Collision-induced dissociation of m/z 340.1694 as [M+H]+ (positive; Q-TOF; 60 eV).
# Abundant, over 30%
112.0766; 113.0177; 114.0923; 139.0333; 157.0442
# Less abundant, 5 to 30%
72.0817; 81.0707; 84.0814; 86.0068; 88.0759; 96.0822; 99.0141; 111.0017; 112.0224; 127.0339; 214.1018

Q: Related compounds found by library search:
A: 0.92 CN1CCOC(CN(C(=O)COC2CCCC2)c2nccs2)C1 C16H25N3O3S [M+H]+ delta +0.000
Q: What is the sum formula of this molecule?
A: C16H25N3O3S
Q: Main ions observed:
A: 157.0442 C6H9N2OS+; 139.0333 C6H7N2S+; 114.0923 C6H12NO+; 113.0177 C4H5N2S+; 112.0766 C6H10NO+
Q: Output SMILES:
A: C1(COC(C)C(=O)N(CC2CN(C)CCO2)c2nccs2)CC1
Q: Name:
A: 2-(cyclopropylmethoxy)-N-[(4-methylmorpholin-2-yl)methyl]-N-(1,3-thiazol-2-yl)propanamide
